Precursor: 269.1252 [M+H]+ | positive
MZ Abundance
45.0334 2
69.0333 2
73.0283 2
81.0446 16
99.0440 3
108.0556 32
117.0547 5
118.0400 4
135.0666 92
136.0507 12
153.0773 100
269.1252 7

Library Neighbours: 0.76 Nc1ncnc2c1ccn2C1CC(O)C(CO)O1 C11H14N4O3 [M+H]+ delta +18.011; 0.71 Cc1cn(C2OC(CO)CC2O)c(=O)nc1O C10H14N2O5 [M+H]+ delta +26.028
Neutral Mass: 268.1172
Formula: C11H16N4O4
Class: Imidazodiazepines
Smiles: OCC1OC(n2cnc3c2NC=NCC3O)CC1O
Name: pentostatin
Reported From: Streptomyces antibioticus, Aspergillus nidulans
Instrument: Orbitrap ID-X
Collision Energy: merged NCE 20/30/60
